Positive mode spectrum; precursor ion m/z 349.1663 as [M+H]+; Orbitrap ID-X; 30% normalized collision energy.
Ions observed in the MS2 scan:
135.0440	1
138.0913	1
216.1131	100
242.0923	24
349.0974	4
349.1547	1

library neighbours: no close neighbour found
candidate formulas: C20H20N4O2 (+1.1 ppm), C14H27F3O4S (+2.3 ppm), C10H26FN4O6P (+4.7 ppm); 34 CHNOPSFCl formulas within 5 ppm
formula: C20H20N4O2
smiles: Cc1cccc(NC(=O)Nc2nccn(-c3cc(C)cc(C)c3)c2=O)c1
